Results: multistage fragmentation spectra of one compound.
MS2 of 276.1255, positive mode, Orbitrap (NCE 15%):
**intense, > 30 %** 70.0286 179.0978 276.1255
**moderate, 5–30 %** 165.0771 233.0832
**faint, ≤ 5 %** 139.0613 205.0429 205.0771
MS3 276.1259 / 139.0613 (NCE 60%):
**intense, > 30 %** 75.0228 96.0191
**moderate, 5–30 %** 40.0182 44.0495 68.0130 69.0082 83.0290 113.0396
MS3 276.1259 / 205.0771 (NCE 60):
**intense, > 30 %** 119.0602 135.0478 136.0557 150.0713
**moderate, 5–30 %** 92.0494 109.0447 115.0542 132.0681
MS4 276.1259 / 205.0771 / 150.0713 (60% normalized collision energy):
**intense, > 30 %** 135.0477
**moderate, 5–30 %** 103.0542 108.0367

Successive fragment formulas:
C13H15FN5O+, minus C8H8FN gives C5H7N4O+
C13H15FN5O+, minus C2H5N3 gives C11H10FN2O+, minus C2HNO gives C9H9FN+
What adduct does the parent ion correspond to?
[M+H]+
What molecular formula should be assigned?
C13H14FN5O
Structure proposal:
O=C(c1cn[nH]n1)N1CCN(c2ccc(F)cc2)CC1
